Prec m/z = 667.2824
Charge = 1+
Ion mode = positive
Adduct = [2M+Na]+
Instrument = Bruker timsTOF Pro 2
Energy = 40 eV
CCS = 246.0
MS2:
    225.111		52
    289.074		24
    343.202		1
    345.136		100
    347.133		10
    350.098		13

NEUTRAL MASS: 322.1463
PRECURSOR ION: C30H44N8NaO4S2+
FORMULA: C15H22N4O2S
RDBE: 7
GROUPS: sulfone; pyridine; pyrazole
SMILES: n1(CCN(C)c2ccc(S(=O)(=O)C(C)(C)C)nc2)cccn1
